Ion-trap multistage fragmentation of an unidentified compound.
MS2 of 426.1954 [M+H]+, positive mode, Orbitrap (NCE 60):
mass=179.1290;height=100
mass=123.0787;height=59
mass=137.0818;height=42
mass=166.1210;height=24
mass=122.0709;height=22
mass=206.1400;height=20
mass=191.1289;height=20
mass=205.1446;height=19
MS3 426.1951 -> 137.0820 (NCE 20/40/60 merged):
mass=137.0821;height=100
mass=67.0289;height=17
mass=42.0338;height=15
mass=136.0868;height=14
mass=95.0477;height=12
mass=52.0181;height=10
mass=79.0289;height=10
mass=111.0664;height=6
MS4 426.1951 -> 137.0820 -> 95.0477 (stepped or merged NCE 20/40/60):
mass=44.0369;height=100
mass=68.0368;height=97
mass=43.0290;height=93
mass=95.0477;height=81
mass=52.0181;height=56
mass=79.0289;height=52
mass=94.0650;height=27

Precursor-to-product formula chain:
C22H28N5O2S+ -(C16H19NO2S)-> C6H9N4+ -(C2H4N)-> C4H5N3+
Question: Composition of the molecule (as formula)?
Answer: C22H27N5O2S
Question: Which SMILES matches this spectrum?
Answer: CCN(CC)c1ccc(N2CCN(S(=O)(=O)c3ccc4ccccc4c3)CC2)nn1
